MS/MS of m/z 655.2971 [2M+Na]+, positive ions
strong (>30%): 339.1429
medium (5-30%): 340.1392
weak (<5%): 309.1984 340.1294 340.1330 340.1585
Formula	C16H20N4O3
Fragments	339.1429 C16H20N4NaO3+
Instrument	Bruker timsTOF Pro 2
Collision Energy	20/40/60 eV combined
Ccs	264.9
